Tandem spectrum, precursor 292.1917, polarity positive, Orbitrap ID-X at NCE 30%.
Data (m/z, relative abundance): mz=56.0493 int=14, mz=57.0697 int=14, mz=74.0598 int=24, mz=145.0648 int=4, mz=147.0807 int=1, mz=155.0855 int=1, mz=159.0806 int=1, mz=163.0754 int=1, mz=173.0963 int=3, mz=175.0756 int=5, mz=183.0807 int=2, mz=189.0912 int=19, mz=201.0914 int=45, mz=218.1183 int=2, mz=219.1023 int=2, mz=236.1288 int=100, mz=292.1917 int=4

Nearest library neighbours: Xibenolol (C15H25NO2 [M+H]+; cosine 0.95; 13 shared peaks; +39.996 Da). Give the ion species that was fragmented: [M+H]+. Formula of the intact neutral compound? C17H25NO3. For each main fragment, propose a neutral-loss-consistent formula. 236.1288 C13H18NO3+, 201.0914 C13H13O2+, 74.0598 C3H8NO+. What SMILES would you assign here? CC(C)(C)NCC(O)COc1cccc2c1CCCC2=O. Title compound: Levobunolol.
